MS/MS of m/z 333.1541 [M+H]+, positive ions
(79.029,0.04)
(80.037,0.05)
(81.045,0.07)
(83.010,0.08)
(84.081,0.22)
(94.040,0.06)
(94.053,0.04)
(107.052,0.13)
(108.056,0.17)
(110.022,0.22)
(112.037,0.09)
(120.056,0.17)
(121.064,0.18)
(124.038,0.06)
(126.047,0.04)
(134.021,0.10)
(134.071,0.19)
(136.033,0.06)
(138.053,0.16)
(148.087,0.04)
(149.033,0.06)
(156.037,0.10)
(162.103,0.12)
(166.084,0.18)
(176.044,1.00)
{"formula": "C14H19F3N4O2", "smiles": "CCOC(=O)c1nccc(N2CCCC(NCC(F)(F)F)C2)n1", "instrument": "Bruker timsTOF Pro 2", "collision_energy": "60 eV", "ccs": "166.7"}
